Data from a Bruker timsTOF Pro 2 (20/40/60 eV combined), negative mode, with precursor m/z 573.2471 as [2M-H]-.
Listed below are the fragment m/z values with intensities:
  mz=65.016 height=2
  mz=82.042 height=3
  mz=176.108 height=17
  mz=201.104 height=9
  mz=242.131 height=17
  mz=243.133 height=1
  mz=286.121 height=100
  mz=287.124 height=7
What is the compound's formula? C15H17N3O3
Note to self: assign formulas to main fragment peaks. 286.121 C15H16N3O3-; 242.131 C14H16N3O-; 176.108 C11H14NO-; 82.042 C3H4N3-
Write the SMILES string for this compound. Cc1ccccc1C(C)CC(=O)Nc1cc(C(=O)O)n[nH]1
State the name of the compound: 5-[3-(2-methylphenyl)butanamido]-1H-pyrazole-3-carboxylic acid
